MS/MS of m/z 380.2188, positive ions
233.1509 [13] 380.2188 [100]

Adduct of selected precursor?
[M+H]+
State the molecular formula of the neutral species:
C20H25N7O
Report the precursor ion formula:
C20H26N7O+
Determine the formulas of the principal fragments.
233.1509 C11H17N6+
Structure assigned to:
4-{3-ETHYL-[1,2,4]TRIAZOLO[4,3-B]PYRIDAZIN-7-YL}-N-(4-ETHYLPHENYL)PIPERAZINE-1-CARBOXAMIDE
Putative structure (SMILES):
CCc1ccc(NC(=O)N2CCN(c3cnn4c(CC)nnc4c3)CC2)cc1
Instrument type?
Orbitrap ID-X
Energy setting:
NCE 20%
